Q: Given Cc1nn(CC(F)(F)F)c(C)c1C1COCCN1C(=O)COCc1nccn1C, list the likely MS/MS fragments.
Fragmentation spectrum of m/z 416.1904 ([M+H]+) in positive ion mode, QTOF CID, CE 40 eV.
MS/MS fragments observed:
95.061; I=100 C5H7N2+ | 97.076; I=3 C5H9N2+ | 125.072; I=4 | 153.067; I=18
CCS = 188.8
